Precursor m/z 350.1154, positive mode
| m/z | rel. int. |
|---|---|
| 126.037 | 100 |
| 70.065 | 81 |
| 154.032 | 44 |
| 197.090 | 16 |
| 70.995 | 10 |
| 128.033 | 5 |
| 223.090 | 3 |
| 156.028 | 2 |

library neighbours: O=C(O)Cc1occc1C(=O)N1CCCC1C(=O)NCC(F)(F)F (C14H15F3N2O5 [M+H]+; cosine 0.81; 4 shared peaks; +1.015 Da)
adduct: [M+H]+
neutral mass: 349.1072
formula: C14H18F3N3O2S
smiles: CCc1nc(CC(=O)N2CCCC2C(=O)NCC(F)(F)F)cs1
instrument: Bruker timsTOF Pro 2
collision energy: 40 eV
ccs: 172.7
